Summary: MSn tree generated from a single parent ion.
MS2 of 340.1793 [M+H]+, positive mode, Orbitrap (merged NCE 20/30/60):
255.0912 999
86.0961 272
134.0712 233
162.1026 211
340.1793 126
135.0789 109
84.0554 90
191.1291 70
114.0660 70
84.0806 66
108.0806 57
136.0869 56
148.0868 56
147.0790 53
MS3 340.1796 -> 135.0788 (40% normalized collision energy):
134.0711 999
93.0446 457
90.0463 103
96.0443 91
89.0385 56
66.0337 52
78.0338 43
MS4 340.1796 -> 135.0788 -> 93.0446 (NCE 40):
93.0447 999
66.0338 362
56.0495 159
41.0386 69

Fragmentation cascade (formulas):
C15H26N5O2S+ -(C8H17N2O2S)-> C7H9N3+ -(C2H4N)-> C5H5N2+
1. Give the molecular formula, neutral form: C15H25N5O2S
2. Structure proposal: Cc1nc(C2CN(S(=O)(=O)N3CCCCC3)CC2C2CC2)n[nH]1
